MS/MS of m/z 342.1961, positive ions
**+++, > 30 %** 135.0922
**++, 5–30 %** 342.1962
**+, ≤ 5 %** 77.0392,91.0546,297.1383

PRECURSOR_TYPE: [M+H]+
Formula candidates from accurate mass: C15H27N5O2S (+0.8 ppm), C15H32FNO2S2 (+8.7 ppm), C10H25F2N9S (-9.8 ppm); 31 CHNOPSFCl formulas within 10 ppm
Composition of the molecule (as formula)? C15H27N5O2S
Assign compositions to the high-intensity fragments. 297.1383 C13H21N4O2S+, 135.0922 C8H11N2+
Which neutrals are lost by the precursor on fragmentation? C2H7N (dimethylamine or ethylamine) to 297.1383
Which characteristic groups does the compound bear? tertiary amine; sulfonamide; pyrazole
Assigned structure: CN(C)S(=O)(=O)N1CCCN(Cc2cc3n(n2)CCCC3)CC1
MS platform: Bruker timsTOF Pro 2
Collision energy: stepped 20/40/60 eV
Collision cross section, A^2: 178.0
